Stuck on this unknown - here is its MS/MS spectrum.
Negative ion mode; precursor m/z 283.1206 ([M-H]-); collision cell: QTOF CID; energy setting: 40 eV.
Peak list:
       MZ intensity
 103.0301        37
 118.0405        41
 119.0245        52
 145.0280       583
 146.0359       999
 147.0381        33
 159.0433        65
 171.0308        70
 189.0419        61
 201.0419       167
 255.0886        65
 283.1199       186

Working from [M-H]-: M = 283.1206 + 1.0073 = 284.1279 Da.
25 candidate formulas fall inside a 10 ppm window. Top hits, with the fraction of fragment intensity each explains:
C15H16N4O2 +1.9 ppm, 96%
C10H17ClN8 +4.9 ppm, 79%
C8H13FN10O +7.4 ppm, 82%
C15H16N4O2 explains the most fragment signal, so it is taken as the formula (+1.9 ppm, 10 rings plus double bonds).
Product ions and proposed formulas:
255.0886 C13H11N4O2-, loss of ethylene (C2H4)
201.0419 C9H5N4O2-, loss of C6H10
189.0419 C8H5N4O2-, loss of C7H10
171.0308 C8H3N4O-, loss of C7H12O
146.0359 C7H4N3O-, loss of C8H11NO
118.0405 C6H4N3-, loss of C9H11NO2
The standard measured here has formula C15H16N4O2 and structure O=C(NCC1(C2CC2)CC1)c1cc2c(=O)[nH]cnc2cn1.
